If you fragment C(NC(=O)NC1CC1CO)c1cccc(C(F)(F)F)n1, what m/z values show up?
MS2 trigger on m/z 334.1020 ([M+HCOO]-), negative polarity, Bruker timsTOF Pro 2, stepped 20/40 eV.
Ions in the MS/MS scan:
<pre>
- [288.096,62]
- [258.087,100]
- [228.082,4]
- [201.026,81]
</pre>
